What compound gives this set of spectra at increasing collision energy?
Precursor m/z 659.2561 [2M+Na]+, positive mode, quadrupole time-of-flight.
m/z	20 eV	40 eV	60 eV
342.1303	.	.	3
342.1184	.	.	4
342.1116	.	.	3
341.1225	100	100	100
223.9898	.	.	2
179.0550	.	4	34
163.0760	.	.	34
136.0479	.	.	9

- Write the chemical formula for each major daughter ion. 341.1225 C15H18N4NaO4+; 163.0760 C10H11O2+
- Which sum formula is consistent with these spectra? C15H18N4O4
- In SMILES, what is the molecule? Cc1noc(CNC(=O)NC(C)(C)c2ccc3c(c2)OCO3)n1
